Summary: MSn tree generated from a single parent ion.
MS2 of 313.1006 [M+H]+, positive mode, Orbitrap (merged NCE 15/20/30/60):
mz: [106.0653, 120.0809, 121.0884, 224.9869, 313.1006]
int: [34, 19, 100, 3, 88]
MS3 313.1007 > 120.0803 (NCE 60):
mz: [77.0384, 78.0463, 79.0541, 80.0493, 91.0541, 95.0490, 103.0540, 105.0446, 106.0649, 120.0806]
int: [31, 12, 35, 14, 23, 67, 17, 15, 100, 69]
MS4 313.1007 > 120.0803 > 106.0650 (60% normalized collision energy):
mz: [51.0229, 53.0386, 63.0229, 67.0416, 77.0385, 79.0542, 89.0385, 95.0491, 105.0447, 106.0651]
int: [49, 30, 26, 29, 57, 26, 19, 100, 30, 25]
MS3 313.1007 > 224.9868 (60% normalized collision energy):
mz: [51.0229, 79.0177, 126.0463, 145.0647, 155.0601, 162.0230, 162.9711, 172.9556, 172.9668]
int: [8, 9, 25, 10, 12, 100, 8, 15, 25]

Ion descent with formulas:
C17H17N2O2S+ -(C9H7NO2S)-> C8H10N+ -(CH2)-> C7H8N+
Molecular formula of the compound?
C17H16N2O2S
In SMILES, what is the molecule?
n1cccc2cccc(S(=O)(=O)Nc3ccc(C)cc3C)c12
